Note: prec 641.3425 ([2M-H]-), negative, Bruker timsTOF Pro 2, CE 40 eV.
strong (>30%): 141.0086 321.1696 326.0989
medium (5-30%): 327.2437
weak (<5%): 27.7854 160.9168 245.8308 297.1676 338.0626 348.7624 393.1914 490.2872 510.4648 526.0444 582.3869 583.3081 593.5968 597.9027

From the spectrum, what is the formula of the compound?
C18H24FNO3
Give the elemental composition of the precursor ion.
C36H47F2N2O6-
Total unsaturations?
7
